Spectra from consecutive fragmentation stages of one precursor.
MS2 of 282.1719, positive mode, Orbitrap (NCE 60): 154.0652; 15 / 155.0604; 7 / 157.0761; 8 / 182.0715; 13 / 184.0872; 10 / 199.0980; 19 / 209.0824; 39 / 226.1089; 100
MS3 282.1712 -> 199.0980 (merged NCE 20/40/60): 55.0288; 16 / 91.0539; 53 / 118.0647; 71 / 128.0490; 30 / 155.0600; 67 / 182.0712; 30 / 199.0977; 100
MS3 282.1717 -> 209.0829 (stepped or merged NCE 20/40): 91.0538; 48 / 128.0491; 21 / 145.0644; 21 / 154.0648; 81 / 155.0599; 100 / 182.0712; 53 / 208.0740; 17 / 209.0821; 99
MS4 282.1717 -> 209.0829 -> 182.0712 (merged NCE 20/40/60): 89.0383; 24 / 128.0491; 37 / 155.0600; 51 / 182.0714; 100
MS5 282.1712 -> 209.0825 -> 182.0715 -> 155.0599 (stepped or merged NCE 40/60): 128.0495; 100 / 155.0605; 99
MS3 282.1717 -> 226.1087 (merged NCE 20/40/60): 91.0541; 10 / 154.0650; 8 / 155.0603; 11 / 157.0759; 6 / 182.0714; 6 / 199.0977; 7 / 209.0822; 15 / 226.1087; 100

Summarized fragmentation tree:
C16H20N5+ -(C4H11N)-> C12H9N4+ -(CHN)-> C11H8N3+ -(CHN)-> C10H7N2+
C16H20N5+ -(C4H8)-> C12H12N5+
Give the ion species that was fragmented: [M+H]+
What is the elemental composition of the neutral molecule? C16H19N5
Compound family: Pyrazoles
Q: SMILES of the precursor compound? Cc1ccc(-c2nn(C(C)(C)C)c3ncnc(N)c23)cc1
